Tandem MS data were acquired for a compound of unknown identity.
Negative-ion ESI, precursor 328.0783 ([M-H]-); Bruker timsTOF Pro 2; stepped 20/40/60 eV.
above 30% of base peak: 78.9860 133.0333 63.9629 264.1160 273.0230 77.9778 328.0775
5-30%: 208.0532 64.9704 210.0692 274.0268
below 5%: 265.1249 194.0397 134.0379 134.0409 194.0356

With [M-H]- as the ion type, we get M = 328.0783 + 1.0073 = 329.0856.
Taking C15H20ClNO3S from the 72 candidates at 10 ppm (+1.0 ppm error, RDBE 6).
Observed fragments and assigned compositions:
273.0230 C11H12ClNO3S-, loss of C4H7
210.0692 C11H13ClNO-, loss of C4H6O2S
208.0532 C11H11ClNO-, loss of C4H8O2S
133.0333 C5H9O2S-, loss of C10H10ClNO
78.9860 CH3O2S-, loss of C14H16ClNO
77.9778 CH2O2S-, loss of C14H17ClNO
64.9704 HO2S-, loss of C15H18ClNO
63.9629 O2S-, loss of C15H19ClNO
Bond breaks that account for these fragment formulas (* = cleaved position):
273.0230 *S(=O)(=O)CC(=O)NC(CC)c1ccc(Cl)cc1
210.0692 *CC(=O)NC(CC)c1ccc(Cl)cc1
208.0532 *CC(=O)NC(CC)c1ccc(Cl)cc1
133.0333 *CS(=O)(=O)CC=CC
The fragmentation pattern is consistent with CC=CCS(=O)(=O)CC(=O)NC(CC)c1ccc(Cl)cc1, formula C15H20ClNO3S.
